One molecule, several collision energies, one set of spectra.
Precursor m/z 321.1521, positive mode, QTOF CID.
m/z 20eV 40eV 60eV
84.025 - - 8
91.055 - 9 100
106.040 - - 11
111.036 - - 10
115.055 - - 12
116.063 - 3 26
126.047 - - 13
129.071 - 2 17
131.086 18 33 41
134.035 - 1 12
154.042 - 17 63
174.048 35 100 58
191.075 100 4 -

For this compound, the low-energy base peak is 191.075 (C6H9F2N4O+) and the high-energy base peak is 91.055 (C7H7+).
What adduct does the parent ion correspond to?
[M+H]+
State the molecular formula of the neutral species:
C16H18F2N4O
Output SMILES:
CC1(NC(=O)Nc2ccn(CC(F)F)n2)Cc2ccccc2C1
